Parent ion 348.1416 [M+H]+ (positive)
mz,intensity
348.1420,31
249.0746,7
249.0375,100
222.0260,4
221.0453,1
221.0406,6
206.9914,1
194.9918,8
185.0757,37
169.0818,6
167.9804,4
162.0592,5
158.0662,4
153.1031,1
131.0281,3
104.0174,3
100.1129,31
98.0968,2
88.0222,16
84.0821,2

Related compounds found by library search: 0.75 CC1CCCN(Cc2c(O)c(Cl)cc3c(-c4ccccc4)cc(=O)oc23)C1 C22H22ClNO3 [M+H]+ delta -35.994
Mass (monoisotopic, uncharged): 347.1337
Molecular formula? C14H25N3O3S2
Structure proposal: O=C(NCC1CC1)C1CSCN1S(=O)(=O)N1CCCCCC1
Instrument: Bruker timsTOF Pro 2
Which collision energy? 20 eV
CCS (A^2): 178.0
